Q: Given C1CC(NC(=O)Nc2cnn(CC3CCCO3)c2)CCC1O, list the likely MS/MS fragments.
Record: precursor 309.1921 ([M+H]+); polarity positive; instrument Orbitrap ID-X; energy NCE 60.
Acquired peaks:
194.092:22[C9H12N3O2+] 110.035:28[C4H4N3O+] 85.064:45[C5H9O+] 81.070:27[C6H9+] 67.054:88[C5H7+] 57.070:38[C4H9+] 55.054:17[C4H7+] 43.018:100[C2H3O+]
